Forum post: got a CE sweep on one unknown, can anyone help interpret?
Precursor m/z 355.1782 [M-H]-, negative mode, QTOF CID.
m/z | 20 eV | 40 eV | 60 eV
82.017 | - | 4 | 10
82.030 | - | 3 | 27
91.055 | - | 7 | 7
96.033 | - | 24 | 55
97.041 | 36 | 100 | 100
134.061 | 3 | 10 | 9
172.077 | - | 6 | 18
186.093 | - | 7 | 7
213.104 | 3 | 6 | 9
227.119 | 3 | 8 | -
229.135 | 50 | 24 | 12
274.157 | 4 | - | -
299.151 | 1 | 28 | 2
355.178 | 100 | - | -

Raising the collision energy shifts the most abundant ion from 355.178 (C19H23N4O3-) to 97.041 (C4H5N2O-).
- For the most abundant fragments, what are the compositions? 299.151 C16H19N4O2-; 229.135 C14H17N2O-; 172.077 C11H10NO-; 97.041 C4H5N2O-; 96.033 C4H4N2O-; 82.030 C4H4NO-
- Assigned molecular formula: C19H24N4O3
- Best-matching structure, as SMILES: c1c(NC(=O)CN2CCC(NC(=O)c3ccccc3C)CC2)noc1C
